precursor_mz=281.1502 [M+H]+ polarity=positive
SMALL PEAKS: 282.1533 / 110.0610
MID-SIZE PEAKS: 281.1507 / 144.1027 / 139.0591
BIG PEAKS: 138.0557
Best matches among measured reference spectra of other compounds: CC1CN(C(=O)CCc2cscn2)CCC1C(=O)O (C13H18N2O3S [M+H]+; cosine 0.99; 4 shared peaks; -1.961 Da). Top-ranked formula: C14H20N2O4. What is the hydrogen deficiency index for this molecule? 6. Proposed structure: C1CC(CC(=O)O)CCN1C(=O)CCc1cc(C)on1. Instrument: Bruker timsTOF Pro 2. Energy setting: 20 eV. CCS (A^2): 166.7.
